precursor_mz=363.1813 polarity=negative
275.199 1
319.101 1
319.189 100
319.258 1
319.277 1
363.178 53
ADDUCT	[M-H]-
CANDIDATE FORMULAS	C20H28O6 (0.0 ppm), C16H25ClN8 (-1.4 ppm), C17H29FO7 (-3.2 ppm); 26 CHNOPSFCl formulas within 5 ppm
FORMULA	C20H28O6
PRECURSOR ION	C20H27O6-
CLASS	Lipids and lipid-like molecules > Prenol lipids
NP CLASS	Terpenoids > Diterpenoids > Norlabdane diterpenoids
GROUPS	carboxylic acid, alcohol
SMILES	C1(O)CCC2(C)C(C=CC(=CC(=O)O)C(=O)O)C(=C)CCC2C1(C)CO
NAME	Andrographic acid
REPORTED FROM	Andrographis paniculata
INSTRUMENT	Orbitrap ID-X
COLLISION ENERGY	NCE 20%
